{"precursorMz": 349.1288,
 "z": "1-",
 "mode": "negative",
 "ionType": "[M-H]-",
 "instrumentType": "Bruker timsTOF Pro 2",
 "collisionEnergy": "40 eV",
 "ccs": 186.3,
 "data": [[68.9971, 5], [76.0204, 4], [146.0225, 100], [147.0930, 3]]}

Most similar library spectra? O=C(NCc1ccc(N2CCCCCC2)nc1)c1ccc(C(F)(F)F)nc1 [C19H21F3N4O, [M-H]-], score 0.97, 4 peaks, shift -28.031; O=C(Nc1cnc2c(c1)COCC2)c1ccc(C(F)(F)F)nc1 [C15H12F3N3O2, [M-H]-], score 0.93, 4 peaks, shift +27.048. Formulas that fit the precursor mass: C14H27ClN4S2 (-1.4 ppm), C17H17F3N4O (+1.8 ppm), C15H22N6S2 (+3.8 ppm), C11H20ClFN8O2 (-6.0 ppm), C12H24F2O9 (-7.9 ppm); 74 CHNOPSFCl formulas within 10 ppm. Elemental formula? C17H17F3N4O. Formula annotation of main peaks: 147.0930 C9H11N2-; 146.0225 C6H3F3N-; 68.9971 CF3-. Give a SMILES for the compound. C1CCCN1c1cc(CNC(=O)c2ccc(C(F)(F)F)nc2)ccn1.
